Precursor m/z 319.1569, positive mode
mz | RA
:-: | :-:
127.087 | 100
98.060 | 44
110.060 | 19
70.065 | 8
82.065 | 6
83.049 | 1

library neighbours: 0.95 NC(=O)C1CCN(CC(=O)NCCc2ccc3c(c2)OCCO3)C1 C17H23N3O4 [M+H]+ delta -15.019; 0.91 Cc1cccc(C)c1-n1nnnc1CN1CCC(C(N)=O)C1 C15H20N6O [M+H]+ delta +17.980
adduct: [M+H]+
candidate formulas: C18H23ClN2O (-0.8 ppm), C16H19FN4O2 (+1.3 ppm), C15H26O5S (-1.5 ppm), C10H25Cl2FN6 (-1.7 ppm), C9H24F2N6S2 (+7.6 ppm); 38 CHNOPSFCl formulas within 10 ppm
formula: C16H19FN4O2
fragments: 127.087 C6H11N2O+, 110.060 C6H8NO+, 98.060 C5H8NO+, 82.065 C5H8N+, 70.065 C4H8N+
diagnostic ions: 70.065 = pyrrolinium (proline/pyrrolidine immonium)
rdbe: 9
groups: amide; tertiary amine; nitrile; benzene ring; pyrrolidine; aryl fluoride
smiles: CN(Cc1cc(C#N)ccc1F)C(=O)CN1CCC(C(N)=O)C1
name: 1-({[(5-cyano-2-fluorophenyl)methyl](methyl)carbamoyl}methyl)pyrrolidine-3-carboxamide
instrument: Bruker timsTOF Pro 2
collision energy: 40 eV
ccs: 178.5
